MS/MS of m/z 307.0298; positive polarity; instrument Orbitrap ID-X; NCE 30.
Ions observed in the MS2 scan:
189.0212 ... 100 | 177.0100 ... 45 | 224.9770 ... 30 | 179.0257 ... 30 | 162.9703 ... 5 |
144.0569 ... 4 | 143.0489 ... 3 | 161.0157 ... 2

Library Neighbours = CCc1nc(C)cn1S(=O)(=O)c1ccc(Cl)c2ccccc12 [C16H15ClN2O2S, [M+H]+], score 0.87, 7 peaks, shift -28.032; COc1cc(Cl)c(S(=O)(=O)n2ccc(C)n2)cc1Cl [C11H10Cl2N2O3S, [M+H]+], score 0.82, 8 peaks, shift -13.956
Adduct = [M+H]+
Formula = C14H11ClN2O2S
Precursor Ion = C14H12ClN2O2S+
Groups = benzene ring, pyrazole, aryl chloride
Smiles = Cc1ccn(S(=O)(=O)c2ccc(Cl)c3ccccc23)n1
